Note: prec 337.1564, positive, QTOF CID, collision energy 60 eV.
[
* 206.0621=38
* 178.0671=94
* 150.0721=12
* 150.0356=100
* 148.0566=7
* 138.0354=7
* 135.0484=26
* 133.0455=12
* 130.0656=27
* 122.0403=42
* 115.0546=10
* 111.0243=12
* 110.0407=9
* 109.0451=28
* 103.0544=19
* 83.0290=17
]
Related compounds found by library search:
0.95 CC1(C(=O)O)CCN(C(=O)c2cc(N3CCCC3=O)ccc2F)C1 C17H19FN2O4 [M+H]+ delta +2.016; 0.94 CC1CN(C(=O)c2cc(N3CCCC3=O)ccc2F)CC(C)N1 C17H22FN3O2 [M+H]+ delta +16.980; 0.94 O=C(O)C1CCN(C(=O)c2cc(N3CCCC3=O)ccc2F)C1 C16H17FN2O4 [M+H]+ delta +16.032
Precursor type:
[M+H]+
Provide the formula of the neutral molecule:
C17H21FN2O4
Can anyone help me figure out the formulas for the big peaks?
206.0621 C11H9FNO2+; 178.0671 C10H9FNO+; 150.0356 C8H5FNO+; 135.0484 C8H6FN+; 133.0455 C9H6F+; 130.0656 C9H8N+; 122.0403 C7H5FN+; 109.0451 C7H6F+
Does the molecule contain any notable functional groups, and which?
amide; lactam; methoxy; benzene ring; morpholine; aryl fluoride
What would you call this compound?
1-{4-fluoro-3-[2-(methoxymethyl)morpholine-4-carbonyl]phenyl}pyrrolidin-2-one
SMILES:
COCC1CN(C(=O)c2cc(N3CCCC3=O)ccc2F)CCO1
